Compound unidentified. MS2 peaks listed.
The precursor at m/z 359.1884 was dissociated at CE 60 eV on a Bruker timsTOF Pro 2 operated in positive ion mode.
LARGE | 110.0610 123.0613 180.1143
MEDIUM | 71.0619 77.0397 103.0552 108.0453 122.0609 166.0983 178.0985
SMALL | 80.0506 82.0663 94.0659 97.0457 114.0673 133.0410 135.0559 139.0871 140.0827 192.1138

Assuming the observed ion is [M+H]+, M is 359.1884 - 1.0073 = 358.1811 Da.
Taking C19H23FN4O2 from the 62 candidates at 10 ppm (+1.7 ppm error, RDBE 10).
What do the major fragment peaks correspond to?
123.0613 C8H8F+, loss of C11H16N4O2
97.0457 C6H6F+, loss of C13H18N4O2
So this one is 1-{3-[2-(dimethylamino)-6-hydroxypyrimidin-4-yl]pyrrolidin-1-yl}-2-(2-fluoro-5-methylphenyl)ethan-1-one, C19H23FN4O2, with SMILES Cc1ccc(F)c(CC(=O)N2CCC(c3cc(O)nc(N(C)C)n3)C2)c1.
